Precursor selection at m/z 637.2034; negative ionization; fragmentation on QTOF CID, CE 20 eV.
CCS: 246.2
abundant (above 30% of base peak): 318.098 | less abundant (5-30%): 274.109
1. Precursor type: [2M-H]-
2. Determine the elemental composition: C16H17NO6
3. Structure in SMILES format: COc1cc(C)c(C(=O)NCc2ccc(C(=O)O)o2)cc1OC
